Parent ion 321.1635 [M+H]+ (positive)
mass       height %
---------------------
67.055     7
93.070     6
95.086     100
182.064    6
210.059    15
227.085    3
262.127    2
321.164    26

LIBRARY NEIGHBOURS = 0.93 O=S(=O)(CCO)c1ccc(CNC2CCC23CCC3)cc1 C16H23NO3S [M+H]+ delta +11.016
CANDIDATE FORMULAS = C17H24N2O2S (+1.2 ppm), C14H25FN2O3S (-2.4 ppm), C9H21ClN10O (-8.2 ppm), C14H26Cl2N4 (+8.7 ppm); 34 CHNOPSFCl formulas within 10 ppm
FORMULA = C17H24N2O2S
GROUPS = amide, thioether
SMILES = O=C(CSCc1noc2c1CCCC2)NC(C1CC1)C1CC1
NAME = N-(dicyclopropylmethyl)-2-{[(4,5,6,7-tetrahydro-1,2-benzoxazol-3-yl)methyl]sulfanyl}acetamide
INSTRUMENT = Bruker timsTOF Pro 2
COLLISION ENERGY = 20 eV
CCS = 181.8
